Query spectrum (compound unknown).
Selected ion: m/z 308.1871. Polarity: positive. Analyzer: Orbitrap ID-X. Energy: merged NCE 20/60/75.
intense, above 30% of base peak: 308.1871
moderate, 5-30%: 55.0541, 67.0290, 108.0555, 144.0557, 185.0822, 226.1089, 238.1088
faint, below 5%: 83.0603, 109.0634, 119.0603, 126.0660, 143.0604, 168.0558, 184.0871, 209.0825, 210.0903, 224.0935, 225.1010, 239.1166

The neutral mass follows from [M+H]+ as 308.1871 - 1.0073 = 307.1798 Da.
Within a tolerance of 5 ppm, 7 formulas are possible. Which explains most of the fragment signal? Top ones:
C18H21N5 +0.4 ppm, 99%
C14H26FNO5 +1.0 ppm, 64%
C10H25N7O2S +2.5 ppm, 29%
C15H22FN5O -3.3 ppm, 46%
The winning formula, C18H21N5, shows a +0.4 ppm deviation and RDBE 11.
Annotated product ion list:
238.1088 C13H12N5+, loss of C5H10
226.1089 C12H12N5+, loss of C6H10
224.0935 C12H10N5+, loss of C6H12
209.0825 C12H9N4+, loss of C6H13N
185.0822 C10H9N4+, loss of C8H13N
55.0541 C4H7+, loss of C14H15N5
Pieces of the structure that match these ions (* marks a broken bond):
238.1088 *CN(*)c1cc(C)nc2nc(-c3ccccc3)nn12
226.1089 *N(*)c1cc(C)nc2nc(-c3ccccc3)nn12
224.0935 *N(*)c1cc(C)nc2nc(-c3ccccc3)nn12
209.0825 *c1cc(C)nc2nc(-c3ccccc3)nn12
Structure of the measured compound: 2-METHYL-1-{5-METHYL-2-PHENYL-[1,2,4]TRIAZOLO[1,5-A]PYRIMIDIN-7-YL}PIPERIDINE, C18H21N5, Cc1cc(N2CCCCC2C)n2nc(-c3ccccc3)nc2n1.
Isomers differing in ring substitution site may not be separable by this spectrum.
